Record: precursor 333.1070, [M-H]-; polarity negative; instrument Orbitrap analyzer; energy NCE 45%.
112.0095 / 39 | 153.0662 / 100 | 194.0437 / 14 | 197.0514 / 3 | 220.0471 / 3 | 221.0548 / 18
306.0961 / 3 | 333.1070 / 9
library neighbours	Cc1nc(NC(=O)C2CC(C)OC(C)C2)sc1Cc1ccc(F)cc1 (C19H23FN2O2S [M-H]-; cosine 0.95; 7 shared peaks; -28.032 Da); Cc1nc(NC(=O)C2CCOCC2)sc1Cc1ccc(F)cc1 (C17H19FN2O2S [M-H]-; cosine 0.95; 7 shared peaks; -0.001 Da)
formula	C17H19FN2O2S
precursor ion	C17H18FN2O2S-
smiles	c1(Cc2ccc(F)cc2)sc(NC(=O)C2CCCOC2)nc1C
